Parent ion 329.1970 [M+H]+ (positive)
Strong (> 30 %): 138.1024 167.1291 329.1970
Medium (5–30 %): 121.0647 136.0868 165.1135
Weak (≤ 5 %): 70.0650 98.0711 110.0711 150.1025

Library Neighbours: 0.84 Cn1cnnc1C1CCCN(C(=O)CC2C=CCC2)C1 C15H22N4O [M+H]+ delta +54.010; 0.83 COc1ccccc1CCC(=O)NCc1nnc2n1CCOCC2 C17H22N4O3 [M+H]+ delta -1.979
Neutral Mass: 328.1899
Formula: C18H24N4O2
Smiles: COc1ccc(CCC(=O)N2CCCC(c3n[nH]c(C)n3)C2)cc1
Name: 3-(4-METHOXYPHENYL)-1-[3-(5-METHYL-4H-1,2,4-TRIAZOL-3-YL)PIPERIDIN-1-YL]PROPAN-1-ONE
Instrument: Orbitrap ID-X
Collision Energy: NCE 20/45/60 merged
